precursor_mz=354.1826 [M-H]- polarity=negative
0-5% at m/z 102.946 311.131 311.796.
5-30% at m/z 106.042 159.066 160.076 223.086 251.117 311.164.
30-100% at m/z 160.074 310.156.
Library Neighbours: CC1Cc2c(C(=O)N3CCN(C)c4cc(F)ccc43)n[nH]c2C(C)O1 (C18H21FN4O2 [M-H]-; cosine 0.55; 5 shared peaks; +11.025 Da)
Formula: C20H25N3O3
Precursor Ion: C20H24N3O3-
Fragments: 310.156 C18H20N3O2-, 251.117 C16H15N2O-, 106.042 C5H4N3-
Smiles: COc1ccc2c(c1)CCCCN2C(=O)c1n[nH]c2c1CC(C)OC2C
Instrument: Bruker timsTOF Pro 2
Collision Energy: 40 eV
Ccs: 195.3
